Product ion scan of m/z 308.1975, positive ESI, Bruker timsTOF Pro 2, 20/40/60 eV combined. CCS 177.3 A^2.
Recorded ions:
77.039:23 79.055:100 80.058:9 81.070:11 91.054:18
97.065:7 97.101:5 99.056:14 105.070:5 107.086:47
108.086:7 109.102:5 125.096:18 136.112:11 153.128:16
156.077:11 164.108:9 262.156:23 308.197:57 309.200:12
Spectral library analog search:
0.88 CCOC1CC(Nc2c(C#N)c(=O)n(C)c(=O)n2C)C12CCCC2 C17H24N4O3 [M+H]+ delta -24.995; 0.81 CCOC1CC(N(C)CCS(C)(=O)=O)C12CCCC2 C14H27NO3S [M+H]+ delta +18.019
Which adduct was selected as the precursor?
[M+H]+
What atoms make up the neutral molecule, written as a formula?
C16H25N3O3
Key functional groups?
amide, secondary amine
Suggested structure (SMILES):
CCOC1CC(NCC(=O)Nc2cc(C)on2)C12CCCC2
Assigned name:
2-({3-ethoxyspiro[3.4]octan-1-yl}amino)-N-(5-methyl-1,2-oxazol-3-yl)acetamide
